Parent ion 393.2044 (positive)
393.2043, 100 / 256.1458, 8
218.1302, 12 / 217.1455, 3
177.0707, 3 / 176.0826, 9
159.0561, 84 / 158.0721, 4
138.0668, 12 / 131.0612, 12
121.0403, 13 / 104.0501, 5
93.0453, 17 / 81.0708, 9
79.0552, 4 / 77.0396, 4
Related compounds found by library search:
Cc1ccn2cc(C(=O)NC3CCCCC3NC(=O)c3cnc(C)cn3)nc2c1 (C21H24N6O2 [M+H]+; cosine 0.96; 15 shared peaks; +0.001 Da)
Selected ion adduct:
[M+H]+
Predicted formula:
C21H24N6O2
Which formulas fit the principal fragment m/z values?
159.0561 C9H7N2O+, 121.0403 C6H5N2O+, 93.0453 C5H5N2+
Propose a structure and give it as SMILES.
n1cc(C)ncc1C(=O)NC1CCCCC1NC(=O)c1cn2cc(C)ccc2n1
Compound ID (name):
rac-5-methyl-N-[(1R,2R)-2-{6-methylimidazo[1,2-a]pyridine-2-amido}cyclohexyl]pyrazine-2-carboxamide
Which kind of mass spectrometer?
Bruker timsTOF Pro 2
Energy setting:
stepped 20/40/60 eV
Collision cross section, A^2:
200.2
